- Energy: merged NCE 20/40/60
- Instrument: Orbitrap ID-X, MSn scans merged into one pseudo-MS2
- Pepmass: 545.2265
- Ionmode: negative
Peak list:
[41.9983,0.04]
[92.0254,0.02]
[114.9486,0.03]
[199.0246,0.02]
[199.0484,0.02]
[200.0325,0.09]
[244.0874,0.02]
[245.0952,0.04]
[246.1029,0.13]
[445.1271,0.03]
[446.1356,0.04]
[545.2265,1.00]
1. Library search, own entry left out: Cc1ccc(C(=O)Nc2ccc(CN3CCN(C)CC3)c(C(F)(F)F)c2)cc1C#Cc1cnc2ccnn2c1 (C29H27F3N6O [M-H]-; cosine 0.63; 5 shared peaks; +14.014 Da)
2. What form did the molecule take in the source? [M-H]-
3. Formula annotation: C30H29F3N6O
4. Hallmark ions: 41.9983 = cyanate
5. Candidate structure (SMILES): CCc1ccc(C(=O)Nc2cc(CN3CCN(C)CC3)cc(C(F)(F)F)c2)cc1C#Cc1cnc2ccnn2c1
